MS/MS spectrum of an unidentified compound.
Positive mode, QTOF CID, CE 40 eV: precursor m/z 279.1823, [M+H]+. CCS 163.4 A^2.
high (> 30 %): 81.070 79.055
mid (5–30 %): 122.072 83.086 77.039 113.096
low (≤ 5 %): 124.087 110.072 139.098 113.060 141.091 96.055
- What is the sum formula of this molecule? C14H22N4O2
- Notes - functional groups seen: amide; methoxy
- Suggested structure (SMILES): COCCC1(C(=O)NCc2nncn2C2CC2)CCC1
